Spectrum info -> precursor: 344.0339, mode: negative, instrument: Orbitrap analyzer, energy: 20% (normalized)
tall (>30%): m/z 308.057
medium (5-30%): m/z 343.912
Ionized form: [M+Cl]-
What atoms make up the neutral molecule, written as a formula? C12H14F3NO3S
Identify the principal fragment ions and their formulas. 308.057 C12H13F3NO3S-
Neutral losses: ClH (hydrogen chloride) to 308.057
What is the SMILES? O=S(=O)(NCC1CCCO1)c1cccc(C(F)(F)F)c1
What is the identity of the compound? N-(oxolan-2-ylmethyl)-3-(trifluoromethyl)benzenesulfonamide
